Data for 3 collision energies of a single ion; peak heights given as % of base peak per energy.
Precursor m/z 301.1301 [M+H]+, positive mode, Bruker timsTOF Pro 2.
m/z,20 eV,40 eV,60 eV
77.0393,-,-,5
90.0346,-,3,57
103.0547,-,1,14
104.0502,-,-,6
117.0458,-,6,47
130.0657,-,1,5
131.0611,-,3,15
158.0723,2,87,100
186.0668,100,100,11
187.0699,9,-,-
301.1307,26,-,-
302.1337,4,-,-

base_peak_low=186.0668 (C10H8N3O+); base_peak_high=158.0723 (C9H8N3+)
1. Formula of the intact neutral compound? C15H16N4O3
2. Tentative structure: Cc1nnc(-c2ccc(C(=O)N3CCC(C(=O)O)C3)cc2)[nH]1
